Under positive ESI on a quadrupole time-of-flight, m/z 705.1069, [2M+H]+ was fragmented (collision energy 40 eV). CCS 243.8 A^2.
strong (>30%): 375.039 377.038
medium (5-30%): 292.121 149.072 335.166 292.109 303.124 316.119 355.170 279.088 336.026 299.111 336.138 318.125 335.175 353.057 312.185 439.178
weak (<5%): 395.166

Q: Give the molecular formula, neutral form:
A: C15H14Cl2N4O2
Q: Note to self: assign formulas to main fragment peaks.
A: 353.057 C15H15Cl2N4O2+, 149.072 C8H9N2O+
Q: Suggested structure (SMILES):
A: Cn1nc(C(=O)Nc2cc(C(N)=O)c(Cl)cc2Cl)cc1C1CC1
